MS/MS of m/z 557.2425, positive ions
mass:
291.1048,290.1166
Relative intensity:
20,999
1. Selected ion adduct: [2M+Na]+
2. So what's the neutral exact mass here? 267.1271
3. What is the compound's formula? C14H18FNO3
4. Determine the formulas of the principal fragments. 290.1166 C14H18FNNaO3+
5. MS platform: Bruker timsTOF Pro 2
6. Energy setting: stepped 20/40/60 eV
7. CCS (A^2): 241.4
